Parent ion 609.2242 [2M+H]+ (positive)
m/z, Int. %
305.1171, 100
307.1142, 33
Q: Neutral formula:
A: C15H17ClN4O
Q: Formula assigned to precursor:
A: C30H35Cl2N8O2+
Q: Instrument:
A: Bruker timsTOF Pro 2
Q: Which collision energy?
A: 20 eV
Q: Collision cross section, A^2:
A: 244.7
